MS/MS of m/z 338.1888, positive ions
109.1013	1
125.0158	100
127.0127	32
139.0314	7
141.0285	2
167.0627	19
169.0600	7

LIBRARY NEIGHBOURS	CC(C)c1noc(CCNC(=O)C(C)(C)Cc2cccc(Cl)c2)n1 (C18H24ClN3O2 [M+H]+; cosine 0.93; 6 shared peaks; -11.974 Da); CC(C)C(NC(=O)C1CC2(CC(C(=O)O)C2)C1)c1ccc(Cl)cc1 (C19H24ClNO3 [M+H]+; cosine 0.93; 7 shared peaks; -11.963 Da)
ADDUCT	[M+H]+
FORMULA	C19H28ClNO2
DIAGNOSTIC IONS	125.0158 = chlorobenzyl
NAME	3-(3-chlorophenyl)-1-(4-hydroxy-4-propylpiperidin-1-yl)-2,2-dimethylpropan-1-one
SMILES	CCCC1(O)CCN(C(=O)C(C)(C)Cc2cccc(Cl)c2)CC1
INSTRUMENT	Bruker timsTOF Pro 2
COLLISION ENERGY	40 eV
CCS	179.6
